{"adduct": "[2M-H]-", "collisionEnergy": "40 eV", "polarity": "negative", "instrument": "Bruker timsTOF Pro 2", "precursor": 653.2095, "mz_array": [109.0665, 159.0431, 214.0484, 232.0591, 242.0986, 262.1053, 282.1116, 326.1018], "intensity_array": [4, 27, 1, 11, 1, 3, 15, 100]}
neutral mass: 327.1082
formula: C16H16F3NO3
fragments: 282.1116 C15H15F3NO-; 232.0591 C10H9F3NO2-; 159.0431 C8H6F3-
smiles: O=C(O)CN(Cc1ccc(C(F)(F)F)cc1)C(=O)C1CC=CC1
